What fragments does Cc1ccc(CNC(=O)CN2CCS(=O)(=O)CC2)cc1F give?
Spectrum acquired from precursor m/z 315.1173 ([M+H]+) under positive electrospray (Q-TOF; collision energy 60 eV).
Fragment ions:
peaks <- data.frame(mzs = c(77.040, 82.067, 97.045, 101.040, 103.055, 104.017, 120.013, 123.061, 148.043),
  intensities = c(0.337, 0.174, 0.100, 0.044, 0.359, 0.044, 0.101, 1.000, 0.778))
Collision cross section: 181.8
